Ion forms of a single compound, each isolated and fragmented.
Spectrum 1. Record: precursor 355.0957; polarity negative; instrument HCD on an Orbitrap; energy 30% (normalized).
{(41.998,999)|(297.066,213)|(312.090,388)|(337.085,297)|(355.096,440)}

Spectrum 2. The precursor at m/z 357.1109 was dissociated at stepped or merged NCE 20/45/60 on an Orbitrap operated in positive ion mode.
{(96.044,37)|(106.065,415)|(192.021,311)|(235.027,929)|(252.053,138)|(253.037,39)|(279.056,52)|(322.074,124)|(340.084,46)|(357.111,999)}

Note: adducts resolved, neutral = 356.1030 from 355.0957 as [M-H]-, 356.1036 from 357.1109 as [M+H]+.
FORMULA: C18H17ClN4O2
FRAGMENTS: from the [M+H]+ precursor, 322.074 C18H13ClN3O+, 252.053 C11H11ClN3O2+, 235.027 C11H8ClN2O2+, 192.021 C10H7ClNO+, 106.065 C7H8N+
SMILES: COc1cc2c(NC(C)c3ccccn3)c(C(N)=O)cnc2cc1Cl
